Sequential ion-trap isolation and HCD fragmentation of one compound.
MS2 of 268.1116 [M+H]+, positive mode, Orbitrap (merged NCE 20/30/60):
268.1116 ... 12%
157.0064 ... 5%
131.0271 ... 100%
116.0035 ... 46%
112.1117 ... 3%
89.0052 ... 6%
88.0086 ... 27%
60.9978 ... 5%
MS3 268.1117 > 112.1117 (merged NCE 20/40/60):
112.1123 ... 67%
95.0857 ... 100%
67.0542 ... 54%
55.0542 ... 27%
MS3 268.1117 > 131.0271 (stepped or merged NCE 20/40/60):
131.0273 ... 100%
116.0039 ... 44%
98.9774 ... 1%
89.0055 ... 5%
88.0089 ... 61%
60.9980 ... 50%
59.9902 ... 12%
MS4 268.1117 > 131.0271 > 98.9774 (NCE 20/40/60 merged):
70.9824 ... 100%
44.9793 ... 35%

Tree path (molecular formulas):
C12H18N3O2S+ -(C5H4N2O2S)-> C7H14N+
C12H18N3O2S+ -(C8H11NO)-> C4H7N2OS+ -(CH6N)-> C3HNOS+
formula: C12H17N3O2S
smiles: COc1cnc(NC(=O)NCC2CC=CCC2)s1
name: 1-[(cyclohex-3-en-1-yl)methyl]-3-(5-methoxy-1,3-thiazol-2-yl)urea
